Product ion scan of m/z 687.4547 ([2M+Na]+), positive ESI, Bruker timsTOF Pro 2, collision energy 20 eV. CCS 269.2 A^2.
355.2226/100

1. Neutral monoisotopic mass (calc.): 332.2325
2. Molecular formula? C17H28N6O
